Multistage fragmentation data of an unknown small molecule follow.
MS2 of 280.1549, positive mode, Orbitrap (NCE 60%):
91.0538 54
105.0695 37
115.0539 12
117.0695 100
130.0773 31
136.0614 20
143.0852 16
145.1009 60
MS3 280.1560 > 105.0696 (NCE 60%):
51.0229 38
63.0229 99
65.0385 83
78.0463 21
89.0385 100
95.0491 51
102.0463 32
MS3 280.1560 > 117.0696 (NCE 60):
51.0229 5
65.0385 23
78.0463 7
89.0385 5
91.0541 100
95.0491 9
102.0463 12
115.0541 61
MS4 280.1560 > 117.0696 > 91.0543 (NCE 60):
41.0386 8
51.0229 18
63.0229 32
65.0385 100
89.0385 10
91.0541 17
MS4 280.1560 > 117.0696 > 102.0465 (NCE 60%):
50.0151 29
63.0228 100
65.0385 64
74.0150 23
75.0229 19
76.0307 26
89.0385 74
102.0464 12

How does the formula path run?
C16H18N5+ -(C8H9N5)-> C8H9+
C16H18N5+ -(C7H9N5)-> C9H9+ -(C2H2)-> C7H7+
C16H18N5+ -(C7H9N5)-> C9H9+ -(CH3)-> C8H6+
{"adduct": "[M+H]+", "formula": "C16H17N5", "smiles": "c1ccc2c(c1)CCCC2CNc1ncnc2[nH]ncc12"}
